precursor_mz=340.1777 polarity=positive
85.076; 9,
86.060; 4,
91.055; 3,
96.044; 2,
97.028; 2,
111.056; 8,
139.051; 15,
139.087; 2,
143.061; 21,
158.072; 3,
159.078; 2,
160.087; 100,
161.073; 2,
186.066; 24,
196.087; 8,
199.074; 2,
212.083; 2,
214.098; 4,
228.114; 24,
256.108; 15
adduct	[M+H]+
candidate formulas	C18H21N5O2 (+2.6 ppm), C17H26ClN3O2 (-2.7 ppm), C10H25N7O4S (+4.6 ppm), C10H26ClN9S (-4.8 ppm), C15H25N5O2S (-7.3 ppm); 33 CHNOPSFCl formulas within 10 ppm
formula	C18H21N5O2
precursor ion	C18H22N5O2+
fragments	256.108 C14H14N3O2+, 228.114 C13H14N3O+, 186.066 C10H8N3O+, 160.087 C9H10N3+, 143.061 C9H7N2+
smiles	CCCc1noc(CCCC(=O)Nc2cccc(-c3ncc[nH]3)c2)n1
instrument	Bruker timsTOF Pro 2
collision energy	40 eV
ccs	175.9
